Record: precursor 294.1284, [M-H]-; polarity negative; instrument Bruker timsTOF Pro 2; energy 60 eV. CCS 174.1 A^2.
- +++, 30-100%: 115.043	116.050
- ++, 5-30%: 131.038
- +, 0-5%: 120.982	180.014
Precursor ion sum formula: C14H20N3O2S-. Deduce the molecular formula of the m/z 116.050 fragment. C8H6N-. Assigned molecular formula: C14H21N3O2S. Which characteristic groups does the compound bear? primary amine; nitrile; sulfonamide; benzene ring. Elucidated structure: CCC(N)(CC)CNS(=O)(=O)c1ccc(CC#N)cc1.
